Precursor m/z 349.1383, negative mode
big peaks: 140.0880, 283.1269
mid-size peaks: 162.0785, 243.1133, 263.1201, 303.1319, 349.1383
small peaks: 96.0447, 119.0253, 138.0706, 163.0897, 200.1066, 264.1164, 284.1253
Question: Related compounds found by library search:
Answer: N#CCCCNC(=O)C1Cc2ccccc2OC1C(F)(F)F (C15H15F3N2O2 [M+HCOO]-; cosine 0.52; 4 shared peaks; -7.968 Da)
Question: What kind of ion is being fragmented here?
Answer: [M+HCOO]-
Question: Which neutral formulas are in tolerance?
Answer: C14H19F3N2O2 (+0.8 ppm), C16H23ClF2O (-1.5 ppm), C12H16N8O2 (+1.6 ppm), C20H17FN2 (+8.3 ppm); 30 CHNOPSFCl formulas within 10 ppm
Question: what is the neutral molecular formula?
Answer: C14H19F3N2O2
Question: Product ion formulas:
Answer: 303.1319 C14H18F3N2O2-, 283.1269 C14H17F2N2O2-, 263.1201 C14H16FN2O2-, 243.1133 C14H15N2O2-, 140.0880 C8H11FN-
Question: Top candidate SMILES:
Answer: O=C(NCc1ccco1)NC1CCCCC1CC(F)(F)F
Question: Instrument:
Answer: Bruker timsTOF Pro 2
Question: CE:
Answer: stepped 20/40/60 eV
Question: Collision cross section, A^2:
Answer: 188.7
